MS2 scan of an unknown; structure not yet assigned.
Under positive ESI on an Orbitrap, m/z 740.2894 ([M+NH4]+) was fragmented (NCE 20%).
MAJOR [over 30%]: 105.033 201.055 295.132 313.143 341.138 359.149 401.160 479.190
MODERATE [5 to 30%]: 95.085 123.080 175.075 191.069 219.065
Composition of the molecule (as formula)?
C38H42O14
Which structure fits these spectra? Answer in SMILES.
C=C1C(OC(=O)c2ccccc2)C(O)C(=O)C(C)(C)C2OC2C(C)C(=O)C2(OC(C)=O)C(C1OC(=O)c1ccccc1)C(OC(C)=O)C(C)(O)C2O
Compound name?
Kansuinine B
